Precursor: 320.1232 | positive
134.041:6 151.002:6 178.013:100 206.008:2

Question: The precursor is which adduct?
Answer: [M+H]+
Question: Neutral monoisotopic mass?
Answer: 319.1155
Question: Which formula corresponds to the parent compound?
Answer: C16H18FN3OS
Question: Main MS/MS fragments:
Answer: 178.013 C9H5FNS+
Question: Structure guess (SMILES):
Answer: CNC1CCCN(C(=O)c2cnc(-c3ccccc3F)s2)C1
Question: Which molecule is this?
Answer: 1-[2-(2-fluorophenyl)-1,3-thiazole-5-carbonyl]-N-methylpiperidin-3-amine
Question: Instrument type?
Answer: Bruker timsTOF Pro 2
Question: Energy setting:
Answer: 60 eV
Question: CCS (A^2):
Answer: 177.2
